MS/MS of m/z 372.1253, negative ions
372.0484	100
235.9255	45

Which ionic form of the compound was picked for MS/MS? [M+Cl]-. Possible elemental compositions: C17H24ClN3O2 (+0.6 ppm), C12H25Cl2N7 (+3.1 ppm), C11H24F4N3O2P (+5.0 ppm); 19 CHNOPSFCl formulas within 5 ppm. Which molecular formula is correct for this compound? C17H24ClN3O2. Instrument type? Orbitrap ID-X. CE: NCE 20%.
